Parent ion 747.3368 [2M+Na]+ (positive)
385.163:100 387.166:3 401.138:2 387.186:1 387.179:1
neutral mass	362.1743
formula	C21H22N4O2
precursor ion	C42H44N8NaO4+
instrument	Bruker timsTOF Pro 2
collision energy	40 eV
ccs	270.8
